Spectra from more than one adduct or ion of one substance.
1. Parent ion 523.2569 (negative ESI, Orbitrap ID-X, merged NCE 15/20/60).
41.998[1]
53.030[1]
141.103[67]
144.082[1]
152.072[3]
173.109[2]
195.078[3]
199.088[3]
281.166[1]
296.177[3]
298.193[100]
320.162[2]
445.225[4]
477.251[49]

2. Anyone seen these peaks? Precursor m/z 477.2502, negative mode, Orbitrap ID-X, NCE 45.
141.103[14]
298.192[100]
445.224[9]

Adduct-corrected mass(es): 478.2587 from 523.2569 as [M+HCOO]-; 478.2575 from 477.2502 as [M-H]-.
Formula: C27H34N4O4
Fragments: from the [M-H]- precursor, 445.224 C26H29N4O3-, 298.192 C18H24N3O-, 141.103 C7H13N2O-
Smiles: COC(=O)c1c(C)[nH]c(C(=O)N2CCC(CC(=O)NCCc3c[nH]c4ccc(C)cc34)CC2)c1C
